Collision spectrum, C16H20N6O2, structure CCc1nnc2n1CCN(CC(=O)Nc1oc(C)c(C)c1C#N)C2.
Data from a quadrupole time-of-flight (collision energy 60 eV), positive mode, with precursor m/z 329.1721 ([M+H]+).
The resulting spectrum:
107.0613  20 "C6H7N2+"; 110.0722  45 "C5H8N3+"; 111.0796  21
112.0878  100 "C5H10N3+"; 121.0768  44 "C7H9N2+"; 122.0845  30 "C7H10N2+"
124.0871  40 "C6H10N3+"; 135.0918  26 "C8H11N2+"; 137.0829  24 "C6H9N4+"
137.1074  29 "C8H13N2+"; 138.1032  17 "C7H12N3+"; 151.1002  22 "C7H11N4+"
CCS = 174.1
